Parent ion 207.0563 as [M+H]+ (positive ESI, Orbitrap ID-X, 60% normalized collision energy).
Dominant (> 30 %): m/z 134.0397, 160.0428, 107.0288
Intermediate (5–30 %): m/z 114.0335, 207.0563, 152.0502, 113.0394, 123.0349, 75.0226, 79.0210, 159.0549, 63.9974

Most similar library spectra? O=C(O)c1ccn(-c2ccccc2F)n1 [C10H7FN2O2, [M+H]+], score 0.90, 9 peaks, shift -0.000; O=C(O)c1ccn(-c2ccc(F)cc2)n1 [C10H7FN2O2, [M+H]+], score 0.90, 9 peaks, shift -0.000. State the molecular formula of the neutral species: C10H7FN2O2. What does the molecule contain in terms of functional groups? carboxylic acid; benzene ring; pyrazole; aryl fluoride. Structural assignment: c1(-n2ccc(C(=O)O)n2)cccc(F)c1. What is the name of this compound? 1-(3-fluorophenyl)-1H-pyrazole-3-carboxylic acid.
